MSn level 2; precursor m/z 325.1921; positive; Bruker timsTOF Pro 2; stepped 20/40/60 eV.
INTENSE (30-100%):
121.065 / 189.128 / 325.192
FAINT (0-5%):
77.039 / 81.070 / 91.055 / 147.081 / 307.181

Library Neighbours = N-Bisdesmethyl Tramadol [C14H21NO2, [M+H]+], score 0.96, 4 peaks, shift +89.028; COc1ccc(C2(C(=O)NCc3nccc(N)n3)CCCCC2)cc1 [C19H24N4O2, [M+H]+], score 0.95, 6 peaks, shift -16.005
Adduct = [M+H]+
Formula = C20H24N2O2
Fragments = 189.128 C13H17O+; 147.081 C10H11O+; 121.065 C8H9O+; 91.055 C7H7+
Rdbe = 10
Name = 1-(4-methoxyphenyl)-N-[(pyridin-2-yl)methyl]cyclohexane-1-carboxamide
Smiles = COc1ccc(C2(C(=O)NCc3ccccn3)CCCCC2)cc1
